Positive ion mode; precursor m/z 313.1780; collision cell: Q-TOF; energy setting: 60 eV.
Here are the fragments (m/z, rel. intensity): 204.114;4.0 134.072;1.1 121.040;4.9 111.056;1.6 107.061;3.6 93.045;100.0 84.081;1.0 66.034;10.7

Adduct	[M+H]+
Neutral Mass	312.1699
Precursor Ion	C16H21N6O+
Formula	C16H20N6O
Smiles	c1nc(C(=O)N2CCCC2Cn2cc(C3CC3)nn2)cnc1C
